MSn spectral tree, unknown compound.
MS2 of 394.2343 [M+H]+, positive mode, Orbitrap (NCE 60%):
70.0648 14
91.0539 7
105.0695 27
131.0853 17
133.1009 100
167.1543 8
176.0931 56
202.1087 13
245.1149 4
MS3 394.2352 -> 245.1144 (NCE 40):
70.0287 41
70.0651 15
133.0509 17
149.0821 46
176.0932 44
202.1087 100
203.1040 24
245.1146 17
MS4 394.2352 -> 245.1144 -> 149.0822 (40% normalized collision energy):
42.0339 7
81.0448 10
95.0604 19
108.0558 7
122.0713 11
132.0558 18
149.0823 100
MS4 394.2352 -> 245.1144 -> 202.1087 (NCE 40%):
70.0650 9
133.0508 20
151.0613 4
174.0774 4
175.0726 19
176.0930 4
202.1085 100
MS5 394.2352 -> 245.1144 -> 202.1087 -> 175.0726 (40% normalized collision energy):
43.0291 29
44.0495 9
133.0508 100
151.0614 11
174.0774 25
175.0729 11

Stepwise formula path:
C21H28N7O+ -(C10H15N)-> C11H13N6O+ -(CHNO)-> C10H12N5+
Neutral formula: C21H27N7O. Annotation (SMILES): Cc1cc(C)cc(C(C)NC(=O)N2CCN(c3ncnc4c3cnn4C)CC2)c1.
